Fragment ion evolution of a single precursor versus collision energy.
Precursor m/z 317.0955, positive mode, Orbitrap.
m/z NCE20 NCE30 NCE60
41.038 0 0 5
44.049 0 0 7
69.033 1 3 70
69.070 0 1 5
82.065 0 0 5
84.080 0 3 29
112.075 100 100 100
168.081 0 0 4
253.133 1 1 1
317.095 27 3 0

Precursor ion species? [M+H]+. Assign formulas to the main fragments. 112.075 C6H10NO+, 84.080 C5H10N+, 69.033 C4H5O+. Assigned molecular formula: C16H16N2O3S. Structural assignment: c1ccc2cccc3c2c1S(=O)(=O)N3CCN1CCCC1=O.
